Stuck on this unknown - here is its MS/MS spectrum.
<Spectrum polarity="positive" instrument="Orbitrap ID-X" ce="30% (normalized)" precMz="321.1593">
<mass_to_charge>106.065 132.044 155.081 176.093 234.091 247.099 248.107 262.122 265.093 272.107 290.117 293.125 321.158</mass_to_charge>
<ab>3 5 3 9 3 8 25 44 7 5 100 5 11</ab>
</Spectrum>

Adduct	[M+H]+
Precursor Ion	C20H21N2O2+
Fragments	290.117 C19H16NO2+, 262.122 C18H16NO+, 248.107 C17H14NO+
Neutral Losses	CH5N (methylamine) to 290.117
Formula	C20H20N2O2
Groups	lactam, methoxy, benzene ring, indole
Smiles	COc1cccc(-c2[nH]c3ccccc3c2C2CCC(=O)N2C)c1
